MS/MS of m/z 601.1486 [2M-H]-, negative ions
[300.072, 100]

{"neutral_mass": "301.0784", "formula": "C13H16FNO4S", "precursor_ion": "C26H31F2N2O8S2-", "instrument": "Bruker timsTOF Pro 2", "collision_energy": "20 eV", "ccs": "227.7"}
